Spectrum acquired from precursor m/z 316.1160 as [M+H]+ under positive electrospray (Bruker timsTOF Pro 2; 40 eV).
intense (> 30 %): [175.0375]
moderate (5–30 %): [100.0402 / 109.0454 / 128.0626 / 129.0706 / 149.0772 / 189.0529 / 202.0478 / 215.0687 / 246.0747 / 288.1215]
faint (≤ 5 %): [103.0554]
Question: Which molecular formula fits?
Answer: C15H16F3NO3
Question: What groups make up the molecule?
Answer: amide; alcohol; benzene ring; trifluoromethyl
Question: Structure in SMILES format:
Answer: O=C(N1CC(O)C1)C1(Cc2ccc(OC(F)(F)F)cc2)CC1
